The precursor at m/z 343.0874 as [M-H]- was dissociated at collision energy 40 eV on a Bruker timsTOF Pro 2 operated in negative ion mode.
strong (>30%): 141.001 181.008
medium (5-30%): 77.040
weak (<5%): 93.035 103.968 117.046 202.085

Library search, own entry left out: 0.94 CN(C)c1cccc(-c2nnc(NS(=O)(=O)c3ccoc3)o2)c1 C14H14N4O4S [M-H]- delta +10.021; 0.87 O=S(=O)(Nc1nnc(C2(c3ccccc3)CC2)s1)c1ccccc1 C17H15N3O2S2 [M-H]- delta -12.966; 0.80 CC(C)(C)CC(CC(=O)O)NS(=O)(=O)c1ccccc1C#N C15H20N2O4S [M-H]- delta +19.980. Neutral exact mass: 344.0943. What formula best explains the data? C16H16N4O3S. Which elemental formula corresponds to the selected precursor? C16H15N4O3S-. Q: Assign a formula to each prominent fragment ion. 141.001 C6H5O2S-; 117.046 C7H5N2-; 77.040 C6H5-. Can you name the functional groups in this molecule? aniline nitrogen, sulfonamide, benzene ring. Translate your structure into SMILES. CN(C)c1cccc(-c2nnc(NS(=O)(=O)c3ccccc3)o2)c1.
